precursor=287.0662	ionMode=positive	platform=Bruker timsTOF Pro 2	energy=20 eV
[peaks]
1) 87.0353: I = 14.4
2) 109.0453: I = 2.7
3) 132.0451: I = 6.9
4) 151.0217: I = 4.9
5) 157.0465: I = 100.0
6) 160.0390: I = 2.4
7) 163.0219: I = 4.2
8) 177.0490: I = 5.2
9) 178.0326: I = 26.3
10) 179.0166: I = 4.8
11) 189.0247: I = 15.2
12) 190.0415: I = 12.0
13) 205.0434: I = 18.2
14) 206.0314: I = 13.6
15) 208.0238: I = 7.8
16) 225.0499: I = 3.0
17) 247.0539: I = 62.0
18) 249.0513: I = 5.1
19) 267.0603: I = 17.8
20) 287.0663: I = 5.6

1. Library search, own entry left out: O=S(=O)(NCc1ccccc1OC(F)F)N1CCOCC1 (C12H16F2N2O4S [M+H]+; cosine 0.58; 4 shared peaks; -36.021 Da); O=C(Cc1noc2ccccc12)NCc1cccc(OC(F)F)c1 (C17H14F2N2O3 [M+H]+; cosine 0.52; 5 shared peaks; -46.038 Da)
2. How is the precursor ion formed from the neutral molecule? [M+H]+
3. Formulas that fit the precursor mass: C12H12F2N2O2S (+0.6 ppm), C8H11N6O4P (+3.4 ppm), C9H19ClN2O2S2 (+4.5 ppm), C12H15O6P (-5.9 ppm); 48 CHNOPSFCl formulas within 10 ppm
4. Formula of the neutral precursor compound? C12H12F2N2O2S
5. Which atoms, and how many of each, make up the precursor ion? C12H13F2N2O2S+
6. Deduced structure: Cc1nnc(CSCc2cccc(OC(F)F)c2)o1
